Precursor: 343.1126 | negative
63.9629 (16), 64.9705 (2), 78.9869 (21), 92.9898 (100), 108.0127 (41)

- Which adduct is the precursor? [M-H]-
- What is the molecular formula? C18H20N2O3S
- Annotation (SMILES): C1(c2ccccc2)CN(C(=O)CS(=O)(=O)NC)Cc2ccccc21
- Which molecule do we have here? N-methyl-2-oxo-2-(4-phenyl-1,2,3,4-tetrahydroisoquinolin-2-yl)ethane-1-sulfonamide
- Instrument: Bruker timsTOF Pro 2
- CE: 60 eV
- CCS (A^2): 181.5
